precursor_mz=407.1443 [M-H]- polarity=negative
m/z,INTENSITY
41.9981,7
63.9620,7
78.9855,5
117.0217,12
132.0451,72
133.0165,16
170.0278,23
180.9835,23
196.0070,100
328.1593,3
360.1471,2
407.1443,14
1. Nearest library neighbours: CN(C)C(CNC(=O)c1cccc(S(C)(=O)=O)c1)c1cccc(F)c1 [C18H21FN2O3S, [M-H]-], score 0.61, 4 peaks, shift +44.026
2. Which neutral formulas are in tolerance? C23H22ClFN4 (-0.3 ppm), C20H31ClF2S2 (-2.0 ppm), C23H24N2O3S (+2.0 ppm), C12H25Cl2F3N8 (-3.8 ppm); 86 CHNOPSFCl formulas within 5 ppm
3. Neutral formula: C23H24N2O3S
4. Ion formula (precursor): C23H23N2O3S-
5. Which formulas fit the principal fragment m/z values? 196.0070 C8H6NO3S-, 180.9835 C7H3NO3S-, 170.0278 C7H8NO2S-, 132.0451 C8H6NO-, 117.0217 C7H3NO-
6. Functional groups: sulfone, urea, benzene ring, piperidine
7. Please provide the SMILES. CS(=O)(=O)c1cccc(NC(=O)N2CCC(c3cccc4ccccc34)CC2)c1
8. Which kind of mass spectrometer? Orbitrap ID-X
9. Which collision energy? NCE 45
